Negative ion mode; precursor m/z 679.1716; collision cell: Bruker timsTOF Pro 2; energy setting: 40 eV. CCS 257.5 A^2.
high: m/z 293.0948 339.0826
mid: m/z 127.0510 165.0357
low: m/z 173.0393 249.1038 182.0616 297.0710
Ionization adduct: [2M-H]-. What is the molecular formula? C15H17FN2O4S. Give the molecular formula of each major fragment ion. 293.0948 C14H14FN2O4-; 173.0393 C6H9N2O2S-; 165.0357 C9H6FO2-; 127.0510 C5H7N2O2-. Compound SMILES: CC(=O)N1CSCC1C(=O)NC(CC(=O)O)c1ccc(F)cc1.
